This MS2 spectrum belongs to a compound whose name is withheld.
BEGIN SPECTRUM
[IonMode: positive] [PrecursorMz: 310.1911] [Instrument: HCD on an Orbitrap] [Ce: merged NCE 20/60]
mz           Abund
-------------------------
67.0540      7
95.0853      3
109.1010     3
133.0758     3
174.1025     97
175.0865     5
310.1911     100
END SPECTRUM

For [M+H]+ the neutral molecule weighs 310.1911 - 1.0073 = 309.1838.
Entry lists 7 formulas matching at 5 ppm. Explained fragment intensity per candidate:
C9H21F2N9O +0.4 ppm, 98%
C19H23N3O -0.9 ppm, 100%
C12H20FN9 +4.1 ppm, 95%
C16H24FN3O2 -4.6 ppm, 100%
Tie-break: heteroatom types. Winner C19H23N3O (-0.9 ppm, RDBE 10); runner-up C16H24FN3O2 needs more element kinds.
MS2 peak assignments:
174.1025 C10H12N3+, loss of C9H12O
109.1010 C8H13+, loss of C11H11N3O
67.0540 C5H7+, loss of C14H17N3O
Suggested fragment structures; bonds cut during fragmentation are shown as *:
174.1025 *Nc1ccc2nc(C)c(C)nc2c1
109.1010 *CC1CC2CCC1C2
67.0540 *C1CCC(*)C1
ID: Cc1nc2ccc(NC(=O)CC3CC4CCC3C4)cc2nc1C  FORMULA: C19H23N3O
Compound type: Diazanaphthalenes / Benzodiazines
